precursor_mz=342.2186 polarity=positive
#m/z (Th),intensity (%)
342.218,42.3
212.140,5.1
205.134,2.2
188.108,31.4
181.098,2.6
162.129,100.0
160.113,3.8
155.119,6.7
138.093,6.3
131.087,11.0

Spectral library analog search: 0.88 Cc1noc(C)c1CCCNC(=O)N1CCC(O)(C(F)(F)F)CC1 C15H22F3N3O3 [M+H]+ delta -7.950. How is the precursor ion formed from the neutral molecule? [M+H]+. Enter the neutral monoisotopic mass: 341.2103. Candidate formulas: C11H29FN7O2P (+2.6 ppm), C20H27N3O2 (+2.9 ppm), C16H33ClFNO3 (-5.8 ppm); 28 CHNOPSFCl formulas within 10 ppm. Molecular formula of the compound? C20H27N3O2. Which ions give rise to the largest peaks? 212.140 C10H18N3O2+; 188.108 C12H14NO+; 162.129 C11H16N+; 160.113 C11H14N+; 155.119 C8H15N2O+; 138.093 C8H12NO+; 131.087 C10H11+. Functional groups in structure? urea, benzene ring. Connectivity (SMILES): Cc1noc(C)c1C(C)CNC(=O)N(C)CC1(c2ccccc2)CC1. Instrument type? Bruker timsTOF Pro 2. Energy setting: 20 eV. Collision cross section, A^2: 174.4.
